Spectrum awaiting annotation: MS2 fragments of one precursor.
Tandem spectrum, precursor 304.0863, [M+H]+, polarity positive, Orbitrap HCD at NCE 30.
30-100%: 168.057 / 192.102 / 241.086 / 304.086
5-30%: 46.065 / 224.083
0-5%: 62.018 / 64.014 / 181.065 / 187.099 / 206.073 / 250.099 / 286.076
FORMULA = C14H19Cl2NO2
SMILES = C(CC(=O)O)Cc1ccc(N(CCCl)CCCl)cc1
NAME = chlorambucil
